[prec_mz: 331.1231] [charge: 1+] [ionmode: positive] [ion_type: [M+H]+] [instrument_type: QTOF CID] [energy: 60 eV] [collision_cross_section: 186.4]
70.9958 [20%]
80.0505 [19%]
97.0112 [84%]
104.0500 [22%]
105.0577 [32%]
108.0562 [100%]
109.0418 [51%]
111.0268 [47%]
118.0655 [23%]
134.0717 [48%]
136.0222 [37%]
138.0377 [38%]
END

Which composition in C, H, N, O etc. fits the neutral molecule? C16H18N4O2S. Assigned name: 4-{[3-(1-methyl-1H-pyrazol-4-yl)-1,2-oxazol-5-yl]methyl}-2-(thiophen-2-yl)morpholine. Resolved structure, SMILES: Cn1cc(-c2cc(CN3CCOC(c4cccs4)C3)on2)cn1.
